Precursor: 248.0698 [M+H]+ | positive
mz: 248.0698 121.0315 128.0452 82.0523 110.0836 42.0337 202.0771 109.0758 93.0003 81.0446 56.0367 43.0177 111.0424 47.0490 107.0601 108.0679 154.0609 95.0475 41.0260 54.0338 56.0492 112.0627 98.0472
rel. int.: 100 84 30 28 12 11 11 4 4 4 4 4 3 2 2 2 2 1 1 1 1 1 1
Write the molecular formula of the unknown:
C8H13N3O4S
Ion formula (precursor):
C8H14N3O4S+
What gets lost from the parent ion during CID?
NO2 (a nitro radical) to 202.0771
RDB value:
4
Compound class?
Imidazoles
Which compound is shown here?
tinidazole
Compound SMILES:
CCS(=O)(=O)CCn1c([N+](=O)[O-])cnc1C
Instrument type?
Orbitrap ID-X, MSn scans merged into one pseudo-MS2
Which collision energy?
NCE 20/30/40/60 merged
